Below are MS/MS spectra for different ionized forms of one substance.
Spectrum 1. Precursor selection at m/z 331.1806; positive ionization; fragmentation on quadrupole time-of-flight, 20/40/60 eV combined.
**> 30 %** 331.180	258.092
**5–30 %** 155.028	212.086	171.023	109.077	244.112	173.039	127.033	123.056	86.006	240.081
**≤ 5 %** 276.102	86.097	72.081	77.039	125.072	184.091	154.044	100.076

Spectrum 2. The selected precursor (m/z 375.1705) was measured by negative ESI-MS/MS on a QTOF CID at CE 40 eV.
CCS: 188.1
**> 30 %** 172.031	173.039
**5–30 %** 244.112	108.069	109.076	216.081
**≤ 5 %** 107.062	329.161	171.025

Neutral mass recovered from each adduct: 330.1733 from 331.1806 as [M+H]+; 330.1723 from 375.1705 as [M+HCOO]-.
FORMULA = C14H26N4O3S
FRAGMENTS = from the [M+HCOO]- precursor, 244.112 C10H18N3O2S-, 216.081 C8H14N3O2S-, 173.039 C6H9N2O2S-, 172.031 C6H8N2O2S-, 109.076 C6H9N2-
SMILES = CCCNC(=O)Cn1nc(C)c(S(=O)(=O)N(CC)CC)c1C
